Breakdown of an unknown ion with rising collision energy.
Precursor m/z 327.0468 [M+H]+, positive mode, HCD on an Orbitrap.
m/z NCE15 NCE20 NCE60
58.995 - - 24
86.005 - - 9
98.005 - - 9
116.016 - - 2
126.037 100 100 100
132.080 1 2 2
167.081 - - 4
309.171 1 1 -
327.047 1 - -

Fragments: 126.037 C6H8NS+
Formula: C13H14N2O4S2
Smiles: CC(C)(NS(=O)(=O)c1cccc(C(=O)O)c1)c1nccs1
